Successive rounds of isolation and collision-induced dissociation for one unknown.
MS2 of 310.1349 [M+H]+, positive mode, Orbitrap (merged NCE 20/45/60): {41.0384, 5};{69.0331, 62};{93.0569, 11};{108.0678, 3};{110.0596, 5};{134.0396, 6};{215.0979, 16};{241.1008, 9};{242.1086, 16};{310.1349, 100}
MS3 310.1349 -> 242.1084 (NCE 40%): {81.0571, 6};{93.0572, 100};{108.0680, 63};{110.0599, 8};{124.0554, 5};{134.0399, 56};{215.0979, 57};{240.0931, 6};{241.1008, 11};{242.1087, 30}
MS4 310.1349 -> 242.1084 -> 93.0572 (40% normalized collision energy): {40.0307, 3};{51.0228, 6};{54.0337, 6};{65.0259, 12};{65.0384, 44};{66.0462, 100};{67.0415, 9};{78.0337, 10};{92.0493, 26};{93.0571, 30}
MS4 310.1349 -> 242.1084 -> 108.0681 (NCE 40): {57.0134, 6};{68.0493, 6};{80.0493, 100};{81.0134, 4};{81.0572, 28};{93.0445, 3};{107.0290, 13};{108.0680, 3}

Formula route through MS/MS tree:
C18H17FN3O+ -(C4H4O)-> C14H13FN3+
{"formula": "C18H16FN3O", "class": "Imidazoles", "smiles": "Cc1ccn2c(NC(=O)C3CC3)c(-c3ccc(F)cc3)nc2c1"}
